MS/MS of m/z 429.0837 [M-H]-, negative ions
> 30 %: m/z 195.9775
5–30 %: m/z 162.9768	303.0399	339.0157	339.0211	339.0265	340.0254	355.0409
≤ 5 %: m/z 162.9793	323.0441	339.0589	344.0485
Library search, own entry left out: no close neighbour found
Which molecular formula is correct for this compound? C19H18ClF3N2O4
Fragment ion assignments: 339.0157 C15H7ClF3N2O2-, 162.9768 C6H2ClF2O-
Elucidated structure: COc1cc2c(cc1OC)CN(C(=O)Cn1cc(C(F)(F)F)cc(Cl)c1=O)CC2
Instrument: Bruker timsTOF Pro 2
Collision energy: 40 eV
Collision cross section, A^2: 204.2
